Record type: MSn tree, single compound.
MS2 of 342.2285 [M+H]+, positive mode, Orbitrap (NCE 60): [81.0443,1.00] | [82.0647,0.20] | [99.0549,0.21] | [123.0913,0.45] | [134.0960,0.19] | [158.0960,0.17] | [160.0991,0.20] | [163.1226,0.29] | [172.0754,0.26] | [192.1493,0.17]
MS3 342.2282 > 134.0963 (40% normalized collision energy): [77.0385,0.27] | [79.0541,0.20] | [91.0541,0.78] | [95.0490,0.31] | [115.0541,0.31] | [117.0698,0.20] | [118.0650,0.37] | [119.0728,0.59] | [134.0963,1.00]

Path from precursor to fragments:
C19H28N5O+ -(C10H16N4O)-> C9H12N+
Formula: C19H27N5O
Smiles: CC(C)n1ccc(CC(=O)N2CCc3nc(C(C)(C)C)ncc3C2)n1
